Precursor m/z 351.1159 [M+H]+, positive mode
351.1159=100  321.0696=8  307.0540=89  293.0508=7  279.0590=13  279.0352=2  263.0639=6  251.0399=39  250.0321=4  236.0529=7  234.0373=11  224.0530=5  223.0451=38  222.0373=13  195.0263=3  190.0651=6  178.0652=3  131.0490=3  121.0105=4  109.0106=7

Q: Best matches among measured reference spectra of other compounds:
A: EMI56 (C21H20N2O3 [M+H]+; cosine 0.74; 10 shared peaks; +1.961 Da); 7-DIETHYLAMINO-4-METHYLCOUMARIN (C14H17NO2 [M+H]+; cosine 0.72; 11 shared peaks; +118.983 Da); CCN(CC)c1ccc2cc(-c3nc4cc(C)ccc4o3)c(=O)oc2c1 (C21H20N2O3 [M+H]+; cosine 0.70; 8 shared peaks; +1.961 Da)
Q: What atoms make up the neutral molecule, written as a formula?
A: C20H18N2O2S
Q: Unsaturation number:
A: 13
Q: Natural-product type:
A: Shikimates and Phenylpropanoids; Coumarins
Q: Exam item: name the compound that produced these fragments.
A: Coumarin 6
Q: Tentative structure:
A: CCN(CC)c1ccc2cc(-c3nc4ccccc4s3)c(=O)oc2c1
Q: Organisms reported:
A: Ferula fukanensis
Q: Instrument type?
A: Orbitrap ID-X, MSn scans merged into one pseudo-MS2
Q: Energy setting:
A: merged NCE 20/40/60
